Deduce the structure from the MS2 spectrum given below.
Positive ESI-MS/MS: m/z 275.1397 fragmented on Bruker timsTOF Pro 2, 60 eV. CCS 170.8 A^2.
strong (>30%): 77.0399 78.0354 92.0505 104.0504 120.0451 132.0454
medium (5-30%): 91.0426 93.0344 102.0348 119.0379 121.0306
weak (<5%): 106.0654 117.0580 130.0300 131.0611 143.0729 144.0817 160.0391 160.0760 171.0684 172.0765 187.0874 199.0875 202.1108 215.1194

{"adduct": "[M+H]+", "formula": "C15H18N2O3", "smiles": "COCC(=O)Nc1ccc(-c2ncc(C(C)C)o2)cc1", "name": "2-methoxy-N-{4-[5-(propan-2-yl)-1,3-oxazol-2-yl]phenyl}acetamide"}
